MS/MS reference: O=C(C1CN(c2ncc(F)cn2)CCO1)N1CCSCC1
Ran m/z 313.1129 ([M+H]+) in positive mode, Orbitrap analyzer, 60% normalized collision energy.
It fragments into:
m/z  height  Ion
69.033  31  C4H5O+
104.053  113  C4H10NS+
114.046  70  C4H5FN3+
126.046  1000  C5H5FN3+
138.046  62  C6H5FN3+
154.077  966  C7H9FN3+
164.062  336  C8H7FN3+
182.072  667  C8H9FN3O+
